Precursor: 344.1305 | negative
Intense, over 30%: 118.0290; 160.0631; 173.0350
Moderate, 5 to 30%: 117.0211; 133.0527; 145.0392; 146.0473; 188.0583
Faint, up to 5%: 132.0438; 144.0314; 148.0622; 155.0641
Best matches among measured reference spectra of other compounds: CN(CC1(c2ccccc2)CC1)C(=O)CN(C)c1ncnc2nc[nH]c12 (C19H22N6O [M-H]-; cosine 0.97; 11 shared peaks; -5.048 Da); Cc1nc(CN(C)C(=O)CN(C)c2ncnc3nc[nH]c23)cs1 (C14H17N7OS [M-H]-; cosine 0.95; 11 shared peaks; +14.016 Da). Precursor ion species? [M-H]-. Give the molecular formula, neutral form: C15H19N7OS. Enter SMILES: CCc1nc(CN(C)C(=O)CN(C)c2ncnc3nc[nH]c23)cs1. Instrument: Bruker timsTOF Pro 2. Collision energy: 40 eV. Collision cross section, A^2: 180.1.
